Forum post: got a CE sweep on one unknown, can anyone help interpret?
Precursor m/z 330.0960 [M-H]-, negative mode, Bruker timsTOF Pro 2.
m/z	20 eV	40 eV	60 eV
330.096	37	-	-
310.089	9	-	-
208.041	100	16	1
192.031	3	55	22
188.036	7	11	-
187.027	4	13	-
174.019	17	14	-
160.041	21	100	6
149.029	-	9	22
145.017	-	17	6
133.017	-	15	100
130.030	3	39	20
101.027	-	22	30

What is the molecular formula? C15H16F3NO4. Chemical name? methyl 4-cyclobutaneamido-3-(2,2,2-trifluoroethoxy)benzoate. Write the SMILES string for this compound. C1CCC1C(=O)Nc1ccc(C(=O)OC)cc1OCC(F)(F)F.
